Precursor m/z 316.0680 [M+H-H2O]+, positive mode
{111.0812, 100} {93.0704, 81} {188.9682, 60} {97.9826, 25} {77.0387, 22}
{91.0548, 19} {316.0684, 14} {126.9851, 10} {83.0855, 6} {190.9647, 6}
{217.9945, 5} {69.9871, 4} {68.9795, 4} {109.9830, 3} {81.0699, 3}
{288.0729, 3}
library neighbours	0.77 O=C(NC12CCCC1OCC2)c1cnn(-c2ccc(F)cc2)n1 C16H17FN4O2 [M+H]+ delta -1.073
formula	C13H19NO5S2
fragments	217.9945 C7H8NO3S2+; 188.9682 C6H5O3S2+; 111.0812 C7H11O+; 109.9830 C5H2OS+; 93.0704 C7H9+; 91.0548 C7H7+; 83.0855 C6H11+; 77.0387 C6H5+
smiles	CC(C)CC(CNC(=O)c1ccc(S(C)(=O)=O)s1)C(=O)O
instrument	Bruker timsTOF Pro 2
collision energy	20/40/60 eV combined
ccs	177.3
